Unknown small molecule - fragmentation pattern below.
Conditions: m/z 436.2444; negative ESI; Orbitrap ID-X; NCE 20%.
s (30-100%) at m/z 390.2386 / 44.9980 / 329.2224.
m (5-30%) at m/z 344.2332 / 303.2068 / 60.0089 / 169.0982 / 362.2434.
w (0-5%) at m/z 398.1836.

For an [M+HCOO]- ion, the uncharged species has mass 436.2444 - 44.9982 = 391.2462 Da.
Even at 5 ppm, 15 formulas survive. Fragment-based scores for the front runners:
C16H34ClN7O2 -0.1 ppm, 99%
C15H34N7O3P +0.3 ppm, 99%
C22H34FN3S +1.1 ppm, 99%
C21H33N3O4 -2.3 ppm, 99%
Tie-break: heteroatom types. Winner C21H33N3O4 (-2.3 ppm, RDBE 7); runner-up C16H34ClN7O2 needs more element kinds.
Breaking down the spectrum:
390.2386 C21H32N3O4-, loss of formic acid from the adduct (CH2O2)
344.2332 C20H30N3O2-, loss of C2H4O4
329.2224 C20H29N2O2-, loss of C2H5NO4
303.2068 C18H27N2O2-, loss of C4H7NO4
169.0982 C8H13N2O2-, loss of C14H21NO4
60.0089 CH2NO2-, loss of C21H32N2O4
44.9980 CHO2-, loss of C21H33N3O4
Which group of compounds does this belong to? Hybrid peptides
Everything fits CNC(=O)C(NC(=O)C(CCCc1ccccc1)C(C)N(O)C=O)C(C)(C)C, a C21H33N3O4 molecule.
